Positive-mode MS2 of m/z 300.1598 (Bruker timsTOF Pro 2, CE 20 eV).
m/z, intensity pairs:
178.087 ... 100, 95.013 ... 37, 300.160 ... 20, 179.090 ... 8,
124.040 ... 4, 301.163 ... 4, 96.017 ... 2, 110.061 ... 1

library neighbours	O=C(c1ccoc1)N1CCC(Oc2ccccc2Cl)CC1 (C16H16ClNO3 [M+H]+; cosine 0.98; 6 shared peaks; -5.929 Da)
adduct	[M+H]+
neutral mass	299.1521
candidate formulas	C11H21N7OS (-1.0 ppm), C18H21NO3 (+1.3 ppm), C13H22ClN5O (+4.1 ppm), C12H22N5O2P (+4.7 ppm); 26 CHNOPSFCl formulas within 10 ppm
formula	C18H21NO3
smiles	Cc1ccc(OC2CCN(C(=O)c3ccoc3)CC2)cc1C
